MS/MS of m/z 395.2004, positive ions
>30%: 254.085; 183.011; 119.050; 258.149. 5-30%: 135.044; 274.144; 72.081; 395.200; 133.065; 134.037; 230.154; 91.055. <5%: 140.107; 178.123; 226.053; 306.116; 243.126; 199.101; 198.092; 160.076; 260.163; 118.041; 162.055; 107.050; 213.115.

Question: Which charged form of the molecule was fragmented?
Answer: [M+H]+
Question: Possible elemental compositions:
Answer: C20H27F5O2 (0.0 ppm), C20H30N2O4S (+1.3 ppm), C19H29F3O5 (-9.1 ppm); 86 CHNOPSFCl formulas within 10 ppm
Question: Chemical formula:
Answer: C20H30N2O4S
Question: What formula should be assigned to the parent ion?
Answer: C20H31N2O4S+
Question: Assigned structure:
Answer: CCN(CC)S(=O)(=O)c1ccc(C)c(C(=O)N2CCC3(CCCOC3)C2)c1
Question: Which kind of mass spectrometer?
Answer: Bruker timsTOF Pro 2
Question: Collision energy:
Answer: 40 eV
Question: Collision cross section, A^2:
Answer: 197.8
